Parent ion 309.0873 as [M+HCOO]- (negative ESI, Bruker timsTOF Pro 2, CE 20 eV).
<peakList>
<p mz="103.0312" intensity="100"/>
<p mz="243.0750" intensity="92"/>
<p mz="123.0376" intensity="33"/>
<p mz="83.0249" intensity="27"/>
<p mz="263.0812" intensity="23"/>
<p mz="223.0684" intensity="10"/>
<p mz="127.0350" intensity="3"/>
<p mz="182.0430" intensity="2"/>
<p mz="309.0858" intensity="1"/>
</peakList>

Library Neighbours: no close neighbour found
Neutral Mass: 264.0886
Formula: C11H12F4N2O
Smiles: O=C(NCCc1ccc(F)c(F)c1)NCC(F)F
Name: 3-(2,2-difluoroethyl)-1-[2-(3,4-difluorophenyl)ethyl]urea
